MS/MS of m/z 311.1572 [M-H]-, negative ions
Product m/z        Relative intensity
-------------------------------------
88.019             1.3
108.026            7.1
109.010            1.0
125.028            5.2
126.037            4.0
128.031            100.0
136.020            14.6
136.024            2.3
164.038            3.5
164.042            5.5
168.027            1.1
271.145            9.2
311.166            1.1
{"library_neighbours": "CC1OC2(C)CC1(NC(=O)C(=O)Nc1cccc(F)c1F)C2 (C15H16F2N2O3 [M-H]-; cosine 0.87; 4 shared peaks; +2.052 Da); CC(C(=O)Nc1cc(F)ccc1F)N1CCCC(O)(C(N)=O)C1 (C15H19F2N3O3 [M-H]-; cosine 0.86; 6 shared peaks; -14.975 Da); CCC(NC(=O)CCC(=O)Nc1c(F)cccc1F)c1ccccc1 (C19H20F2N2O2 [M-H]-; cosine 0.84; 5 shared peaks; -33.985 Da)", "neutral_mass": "312.1649", "candidate_formulas": "C21H25Cl (0.0 ppm), C16H22F2N2O2 (-1.5 ppm), C13H29ClN2O2S (+2.1 ppm), C12H29N2O3PS (+2.6 ppm); 28 CHNOPSFCl formulas within 10 ppm", "formula": "C16H22F2N2O2", "fragments": "271.145 C16H19N2O2-, 128.031 C6H4F2N-", "name": "N-(2,5-difluorophenyl)-2-[(2,2,5,5-tetramethyloxolan-3-yl)amino]acetamide", "smiles": "CC1(C)CC(NCC(=O)Nc2cc(F)ccc2F)C(C)(C)O1", "instrument": "Bruker timsTOF Pro 2", "collision_energy": "40 eV", "ccs": "175.6"}
